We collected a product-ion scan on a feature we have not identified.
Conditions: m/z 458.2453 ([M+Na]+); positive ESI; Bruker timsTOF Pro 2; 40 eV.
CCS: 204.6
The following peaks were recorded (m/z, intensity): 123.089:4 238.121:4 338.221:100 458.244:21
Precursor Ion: C23H37N3NaO3S+
Formula: C23H37N3O3S
Smiles: CC(C)(C)S(=O)(=O)N1CCC(NC(=O)NCC2(c3ccccc3)CCCCC2)CC1
